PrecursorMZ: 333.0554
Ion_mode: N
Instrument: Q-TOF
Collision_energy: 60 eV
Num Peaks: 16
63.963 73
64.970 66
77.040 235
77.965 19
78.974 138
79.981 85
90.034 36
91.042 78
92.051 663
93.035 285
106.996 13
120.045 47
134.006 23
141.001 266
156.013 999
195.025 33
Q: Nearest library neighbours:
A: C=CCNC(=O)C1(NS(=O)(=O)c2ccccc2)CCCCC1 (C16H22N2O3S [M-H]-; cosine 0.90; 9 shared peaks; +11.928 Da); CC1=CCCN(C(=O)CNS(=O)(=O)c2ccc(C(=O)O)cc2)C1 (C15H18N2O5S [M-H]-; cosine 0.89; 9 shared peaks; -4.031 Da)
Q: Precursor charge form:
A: [M-H]-
Q: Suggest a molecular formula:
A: C15H14N2O5S
Q: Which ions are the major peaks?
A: 156.013 C6H6NO2S-, 141.001 C6H5O2S-, 93.035 C6H5O-, 92.051 C6H6N-, 77.040 C6H5-
Q: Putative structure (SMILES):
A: NC(=O)c1cccc(CNS(=O)(=O)c2ccc(C(=O)O)cc2)c1
